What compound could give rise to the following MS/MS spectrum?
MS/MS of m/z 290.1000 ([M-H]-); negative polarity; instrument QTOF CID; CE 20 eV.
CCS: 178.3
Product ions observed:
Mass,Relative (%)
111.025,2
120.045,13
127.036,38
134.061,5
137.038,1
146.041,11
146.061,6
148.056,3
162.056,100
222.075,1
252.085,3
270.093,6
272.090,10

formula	C16H15F2NO2
smiles	O=C(NCC(O)Cc1ccc(F)cc1F)c1ccccc1
